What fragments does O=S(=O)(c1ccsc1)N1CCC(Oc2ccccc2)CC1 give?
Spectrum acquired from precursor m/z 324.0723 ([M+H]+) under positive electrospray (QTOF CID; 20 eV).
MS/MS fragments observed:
above 30% of base peak: 324.073 [C15H18NO3S2+],230.031 [C9H12NO2S2+],175.984 [C5H6NO2S2+],146.958 [C4H3O2S2+]. 5-30%: 84.082 [C5H10N+],176.108 [C11H14NO+]. below 5%: 82.066 [C5H8N+],166.069.
